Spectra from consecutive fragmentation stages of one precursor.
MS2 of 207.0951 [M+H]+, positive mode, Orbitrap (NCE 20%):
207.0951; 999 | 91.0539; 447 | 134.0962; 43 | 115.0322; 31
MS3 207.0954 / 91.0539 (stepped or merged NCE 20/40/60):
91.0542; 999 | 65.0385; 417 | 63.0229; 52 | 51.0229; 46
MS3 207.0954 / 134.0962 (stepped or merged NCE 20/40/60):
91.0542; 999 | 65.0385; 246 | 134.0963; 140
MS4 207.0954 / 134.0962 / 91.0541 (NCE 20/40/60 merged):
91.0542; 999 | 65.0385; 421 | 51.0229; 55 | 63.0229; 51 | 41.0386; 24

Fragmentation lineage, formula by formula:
C11H15N2S+, minus C4H8N2S gives C7H7+
C11H15N2S+, minus C2H3NS gives C9H12N+, minus C2H5N gives C7H7+
So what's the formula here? C11H14N2S. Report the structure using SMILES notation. CSC1=NCCN1Cc1ccccc1.
